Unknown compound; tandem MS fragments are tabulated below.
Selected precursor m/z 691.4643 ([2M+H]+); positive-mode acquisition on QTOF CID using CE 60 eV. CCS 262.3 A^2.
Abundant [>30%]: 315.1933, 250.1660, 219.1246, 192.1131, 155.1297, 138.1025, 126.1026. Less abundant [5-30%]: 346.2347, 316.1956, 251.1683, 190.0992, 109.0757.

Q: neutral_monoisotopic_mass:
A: 345.2277
Q: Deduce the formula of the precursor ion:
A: C34H55N14O2+
Q: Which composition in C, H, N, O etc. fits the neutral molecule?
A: C17H27N7O
Q: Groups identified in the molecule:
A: lactam, secondary amine, pyrazole
Q: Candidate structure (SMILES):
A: Cc1c(C2C(NCc3nnc(C(C)C)n3C)CC(=O)N2C)cnn1C
